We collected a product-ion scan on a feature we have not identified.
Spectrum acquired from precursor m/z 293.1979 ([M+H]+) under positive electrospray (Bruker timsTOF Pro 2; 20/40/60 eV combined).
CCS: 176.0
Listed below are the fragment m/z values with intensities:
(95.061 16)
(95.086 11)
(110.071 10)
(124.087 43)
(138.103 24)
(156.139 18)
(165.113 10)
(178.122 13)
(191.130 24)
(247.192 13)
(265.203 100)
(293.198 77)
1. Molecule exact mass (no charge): 292.1899
2. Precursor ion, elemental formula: C15H25N4O2+
3. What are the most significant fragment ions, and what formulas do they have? 265.203 C14H25N4O+; 138.103 C7H12N3+; 124.087 C6H10N3+
4. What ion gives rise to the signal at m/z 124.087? C6H10N3+
5. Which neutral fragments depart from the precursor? CO (carbon monoxide) to 265.203
6. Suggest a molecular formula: C15H24N4O2
7. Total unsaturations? 6
8. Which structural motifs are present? lactam, tertiary amine, piperazine, pyrazole
9. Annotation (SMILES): Cn1cc(N2CCN(CC3CCC(C)(C)O3)CC2=O)cn1
